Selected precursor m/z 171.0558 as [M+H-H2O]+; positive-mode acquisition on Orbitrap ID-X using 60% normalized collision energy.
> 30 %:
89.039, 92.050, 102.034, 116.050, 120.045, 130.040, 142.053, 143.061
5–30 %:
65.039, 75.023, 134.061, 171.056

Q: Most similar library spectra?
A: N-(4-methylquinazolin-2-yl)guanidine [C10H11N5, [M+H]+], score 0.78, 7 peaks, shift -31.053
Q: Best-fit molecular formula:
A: C10H8N2O2
Q: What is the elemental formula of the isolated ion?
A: C10H7N2O+
Q: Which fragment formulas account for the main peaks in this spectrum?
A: 143.061 C9H7N2+, 142.053 C9H6N2+, 89.039 C7H5+, 75.023 C6H3+
Q: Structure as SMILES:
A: OC(=O)c1ccccc1-c1ncc[nH]1
Q: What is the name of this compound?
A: 2-(1H-imidazol-2-yl)benzoic acid
